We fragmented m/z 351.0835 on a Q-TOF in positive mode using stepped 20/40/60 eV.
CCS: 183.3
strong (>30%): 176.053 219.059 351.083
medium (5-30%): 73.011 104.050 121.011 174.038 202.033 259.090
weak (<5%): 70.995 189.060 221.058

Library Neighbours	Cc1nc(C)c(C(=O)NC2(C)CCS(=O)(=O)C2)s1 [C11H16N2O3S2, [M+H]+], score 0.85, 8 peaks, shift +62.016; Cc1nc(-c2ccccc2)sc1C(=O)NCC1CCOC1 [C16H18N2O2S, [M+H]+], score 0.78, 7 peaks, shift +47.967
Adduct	[M+H]+
Candidate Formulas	C16H10N6O4 (-0.4 ppm), C16H18N2O3S2 (+1.0 ppm), C12H24ClFO4S2 (-7.5 ppm), C16H10F4N4O (-8.1 ppm); 126 CHNOPSFCl formulas within 10 ppm
Formula	C16H18N2O3S2
Fragments	259.090 C14H15N2OS+, 219.059 C11H11N2OS+, 202.033 C11H8NOS+, 176.053 C10H10NS+, 174.038 C10H8NS+, 73.011 C3H5S+, 70.995 C3H3S+
Smiles	c1cccc(-c2nc(C)c(C(=O)NC3(C)CCS(=O)(=O)C3)s2)c1
